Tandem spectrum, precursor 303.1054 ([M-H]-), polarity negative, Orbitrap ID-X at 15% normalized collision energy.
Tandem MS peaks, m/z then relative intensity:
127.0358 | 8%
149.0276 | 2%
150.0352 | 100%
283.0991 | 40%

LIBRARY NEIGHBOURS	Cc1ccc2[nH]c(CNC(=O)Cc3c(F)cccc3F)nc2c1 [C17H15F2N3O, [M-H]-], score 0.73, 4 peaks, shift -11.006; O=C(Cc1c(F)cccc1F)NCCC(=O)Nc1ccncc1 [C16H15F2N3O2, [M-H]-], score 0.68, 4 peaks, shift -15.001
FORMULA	C15H14F2N4O
FRAGMENTS	283.0991 C15H12FN4O-
SMILES	O=C(Cc1ccc(F)cc1F)NC1CN(c2cnccn2)C1
